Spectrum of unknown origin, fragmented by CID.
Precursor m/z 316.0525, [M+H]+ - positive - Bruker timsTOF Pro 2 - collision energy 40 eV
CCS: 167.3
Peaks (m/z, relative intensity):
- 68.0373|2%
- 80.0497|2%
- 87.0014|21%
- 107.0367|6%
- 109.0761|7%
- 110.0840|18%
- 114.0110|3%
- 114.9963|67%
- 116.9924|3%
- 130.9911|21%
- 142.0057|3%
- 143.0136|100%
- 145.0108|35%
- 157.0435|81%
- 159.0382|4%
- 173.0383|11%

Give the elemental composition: C12H14ClN3O3S. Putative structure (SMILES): CC(C)n1cnc(S(=O)(=O)Nc2c(O)cccc2Cl)c1.
